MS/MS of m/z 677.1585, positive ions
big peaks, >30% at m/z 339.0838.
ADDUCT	[2M+H]+
FORMULA	C15H18N2O3S2
PRECURSOR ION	C30H37N4O6S4+
INSTRUMENT	Bruker timsTOF Pro 2
COLLISION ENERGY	20 eV
CCS	253.1
